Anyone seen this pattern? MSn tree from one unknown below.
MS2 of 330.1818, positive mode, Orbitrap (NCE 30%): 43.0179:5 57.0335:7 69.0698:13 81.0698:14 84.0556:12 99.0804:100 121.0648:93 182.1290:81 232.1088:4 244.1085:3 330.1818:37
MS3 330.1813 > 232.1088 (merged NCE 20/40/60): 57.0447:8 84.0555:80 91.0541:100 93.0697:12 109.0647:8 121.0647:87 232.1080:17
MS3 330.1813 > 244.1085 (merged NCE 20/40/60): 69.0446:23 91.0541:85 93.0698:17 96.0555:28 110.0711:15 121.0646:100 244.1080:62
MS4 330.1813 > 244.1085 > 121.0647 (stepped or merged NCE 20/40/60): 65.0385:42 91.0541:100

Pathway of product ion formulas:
C18H24N3O3+ -(C6H10O)-> C12H14N3O2+
C18H24N3O3+ -(C5H10O)-> C13H14N3O2+ -(C5H5N3O)-> C8H9O+
{"adduct": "[M+H]+", "formula": "C18H23N3O3", "smiles": "COc1ccccc1CC(=O)Nc1cnn(CC2CCOCC2)c1"}
